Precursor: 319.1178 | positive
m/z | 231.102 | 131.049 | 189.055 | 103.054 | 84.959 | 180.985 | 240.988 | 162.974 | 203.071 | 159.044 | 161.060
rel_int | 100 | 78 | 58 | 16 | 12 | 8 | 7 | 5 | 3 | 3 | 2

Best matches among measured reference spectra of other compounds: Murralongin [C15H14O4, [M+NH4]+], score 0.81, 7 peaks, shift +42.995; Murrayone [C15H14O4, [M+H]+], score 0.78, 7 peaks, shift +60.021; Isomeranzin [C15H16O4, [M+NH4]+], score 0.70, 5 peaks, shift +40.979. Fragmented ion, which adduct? [M+H]+. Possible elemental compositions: C13H14F4N4O (+0.5 ppm), C17H18O6 (+0.6 ppm), C15H18ClF3N2 (-1.7 ppm), C10H24ClFN4S2 (-3.1 ppm), C12H18F4O5 (+4.7 ppm); 33 CHNOPSFCl formulas within 5 ppm. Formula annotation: C17H18O6. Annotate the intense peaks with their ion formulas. 231.102 C14H15O3+, 203.071 C12H11O3+, 189.055 C11H9O3+, 131.049 C9H7O+, 103.054 C8H7+. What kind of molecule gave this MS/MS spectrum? Phenylpropanoids and polyketides > Coumarins and derivatives. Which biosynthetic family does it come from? Shikimates and Phenylpropanoids > Coumarins. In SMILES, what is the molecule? COc1ccc2ccc(=O)oc2c1C(OC(C)=O)C(=O)C(C)C. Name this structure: Hainanmurpanin. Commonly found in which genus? Murraya. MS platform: Orbitrap ID-X. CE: NCE 15/20/60 merged.
